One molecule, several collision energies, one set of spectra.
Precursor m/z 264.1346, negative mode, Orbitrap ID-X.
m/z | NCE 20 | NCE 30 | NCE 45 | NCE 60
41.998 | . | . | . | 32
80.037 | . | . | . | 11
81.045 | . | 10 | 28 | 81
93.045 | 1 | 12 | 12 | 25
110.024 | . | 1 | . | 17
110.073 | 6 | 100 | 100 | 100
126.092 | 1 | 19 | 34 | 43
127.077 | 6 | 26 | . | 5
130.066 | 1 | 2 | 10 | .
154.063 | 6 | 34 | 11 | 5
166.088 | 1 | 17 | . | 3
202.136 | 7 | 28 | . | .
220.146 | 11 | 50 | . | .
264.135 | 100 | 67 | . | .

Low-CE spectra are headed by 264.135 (C13H18N3O3-); high-CE spectra are headed by 110.073 (C5H8N3-).
Q: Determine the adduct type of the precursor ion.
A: [M-H]-
Q: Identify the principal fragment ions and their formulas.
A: 220.146 C12H18N3O-; 202.136 C12H16N3-; 166.088 C9H12NO2-; 154.063 C6H8N3O2-; 126.092 C7H12NO-; 110.073 C5H8N3-; 110.024 C5H4NO2-; 93.045 C5H5N2-
Q: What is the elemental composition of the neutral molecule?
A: C13H19N3O3
Q: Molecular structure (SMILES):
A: CC1(C)CC(C(=O)NC(Cc2cnc[nH]2)C(=O)O)C1
